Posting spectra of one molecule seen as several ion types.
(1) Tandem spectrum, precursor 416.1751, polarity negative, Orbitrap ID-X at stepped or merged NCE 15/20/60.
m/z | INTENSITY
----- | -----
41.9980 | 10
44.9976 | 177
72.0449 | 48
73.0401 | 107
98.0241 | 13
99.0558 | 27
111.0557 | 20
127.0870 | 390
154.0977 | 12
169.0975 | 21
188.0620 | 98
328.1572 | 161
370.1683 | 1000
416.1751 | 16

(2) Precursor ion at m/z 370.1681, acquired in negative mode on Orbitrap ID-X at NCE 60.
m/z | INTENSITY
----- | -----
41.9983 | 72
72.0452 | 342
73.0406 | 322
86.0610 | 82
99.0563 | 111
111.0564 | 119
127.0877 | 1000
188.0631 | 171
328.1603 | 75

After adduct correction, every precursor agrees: 371.1769 from 416.1751 as [M+HCOO]-, 371.1754 from 370.1681 as [M-H]-.
FORMULA: C19H22FN5O2
FRAGMENTS: from the [M+HCOO]- precursor, 370.1683 C19H21FN5O2-, 73.0401 C2H5N2O-, 72.0449 C3H6NO-
SMILES: CC(=O)NCC(=O)NC1CCN(c2ccc(-c3cccc(F)c3)nn2)CC1
